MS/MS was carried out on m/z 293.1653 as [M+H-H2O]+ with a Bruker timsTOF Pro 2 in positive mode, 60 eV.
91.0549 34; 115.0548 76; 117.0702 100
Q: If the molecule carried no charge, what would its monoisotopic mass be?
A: 310.1681
Q: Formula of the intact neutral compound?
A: C19H22N2O2
Q: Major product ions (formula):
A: 117.0702 C9H9+, 115.0548 C9H7+, 91.0549 C7H7+
Q: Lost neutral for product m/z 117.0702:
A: C10H12N2O
Q: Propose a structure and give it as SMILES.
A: CC#Cc1ccc(COC(=O)CCc2c(C)nn(C)c2C)cc1
